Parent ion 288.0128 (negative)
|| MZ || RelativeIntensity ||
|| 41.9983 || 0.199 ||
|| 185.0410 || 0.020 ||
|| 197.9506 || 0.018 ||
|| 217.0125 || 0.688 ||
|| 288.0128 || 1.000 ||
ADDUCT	[M-H]-
NEUTRAL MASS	289.0209
CANDIDATE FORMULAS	C8H11Cl2F2N3O2 (+1.5 ppm), C7H11ClF2N3O3P (+2.1 ppm), C14H8FNO3S (-2.8 ppm), C14H5F2NO4 (+4.9 ppm); 26 CHNOPSFCl formulas within 5 ppm
FORMULA	C14H8FNO3S
FRAGMENTS	217.0125 C12H6FOS-; 41.9983 CNO-
CLASS	Thiazolidines
SMILES	O=C1NC(=O)C(=Cc2ccc(-c3ccc(F)cc3)o2)S1
INSTRUMENT	Orbitrap ID-X
COLLISION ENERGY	NCE 20
